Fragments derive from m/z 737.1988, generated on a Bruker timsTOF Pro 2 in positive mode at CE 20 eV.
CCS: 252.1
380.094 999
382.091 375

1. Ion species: [2M+Na]+
2. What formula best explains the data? C19H17ClFN3O
